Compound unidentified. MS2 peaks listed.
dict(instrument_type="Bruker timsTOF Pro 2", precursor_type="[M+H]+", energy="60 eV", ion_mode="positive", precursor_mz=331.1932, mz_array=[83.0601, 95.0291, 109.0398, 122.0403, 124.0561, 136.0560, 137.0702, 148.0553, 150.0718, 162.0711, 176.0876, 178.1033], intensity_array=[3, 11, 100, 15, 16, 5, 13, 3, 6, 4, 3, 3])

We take [M+H]+, so the intact neutral weighs 331.1932 - 1.0073 = 330.1859 Da.
31 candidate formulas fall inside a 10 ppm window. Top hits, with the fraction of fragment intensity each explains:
C18H23FN4O +1.0 ppm, 93%
C15H24F2N4O2 -2.4 ppm, 88%
C16H28FN2O2P -4.0 ppm, 88%
C13H26N6O2S +6.4 ppm, 94%
Explained-intensity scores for C18H23FN4O and C13H26N6O2S are indistinguishable; the molecular formula is C18H23FN4O (+1.0 ppm, RDBE 9).
Fragment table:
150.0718 C9H9FN+, loss of C9H15N3O
137.0702 C7H9N2O+, loss of C11H15FN2
136.0560 C8H7FN+, loss of C10H17N3O
124.0561 C7H7FN+, loss of C11H17N3O
122.0403 C7H5FN+, loss of C11H19N3O
109.0398 C5H5N2O+, loss of C13H19FN2
95.0291 C6H4F+, loss of C12H20N4O
Assign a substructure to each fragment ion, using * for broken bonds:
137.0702 *C(=O)c1cc(C)nn1CC
109.0398 *C(=O)c1cc(C)nn1*
95.0291 *c1cccc(F)c1
Verdict: 1-ethyl-N-[1-(3-fluorophenyl)piperidin-4-yl]-3-methyl-1H-pyrazole-5-carboxamide, formula C18H23FN4O, SMILES CCn1nc(C)cc1C(=O)NC1CCN(c2cccc(F)c2)CC1.
